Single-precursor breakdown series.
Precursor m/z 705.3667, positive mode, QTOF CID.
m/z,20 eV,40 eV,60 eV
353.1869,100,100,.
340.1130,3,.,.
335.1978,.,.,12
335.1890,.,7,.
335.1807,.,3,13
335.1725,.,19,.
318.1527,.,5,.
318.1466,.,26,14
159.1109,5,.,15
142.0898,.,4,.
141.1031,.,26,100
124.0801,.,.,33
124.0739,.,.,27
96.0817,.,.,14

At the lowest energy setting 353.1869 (C21H25N2O3+) is the base peak; at the highest, 141.1031 (C7H13N2O+) is.
Q: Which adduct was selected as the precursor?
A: [2M+H]+
Q: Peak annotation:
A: 353.1869 C21H25N2O3+, 159.1109 C7H15N2O2+, 141.1031 C7H13N2O+, 124.0739 C7H10NO+, 96.0817 C6H10N+
Q: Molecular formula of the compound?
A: C21H24N2O3
Q: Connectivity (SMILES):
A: NC(=O)CC1(O)CCCN(C(=O)Cc2ccc(-c3ccccc3)cc2)C1
